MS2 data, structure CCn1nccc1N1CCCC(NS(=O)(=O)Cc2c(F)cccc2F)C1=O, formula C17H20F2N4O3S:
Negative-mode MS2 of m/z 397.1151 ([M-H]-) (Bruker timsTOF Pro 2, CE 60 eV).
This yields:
63.963 ... 100% "O2S-"
82.041 ... 31% "C3H4N3-"
96.048 ... 9%
108.054 ... 6%
108.057 ... 23% "C5H6N3-"
127.034 ... 17%
127.036 ... 64% "C7H5F2-"
127.040 ... 42%
134.041 ... 15%
138.039 ... 11%
149.026 ... 6%
160.055 ... 52%
160.059 ... 13%
174.072 ... 5%
184.992 ... 6%
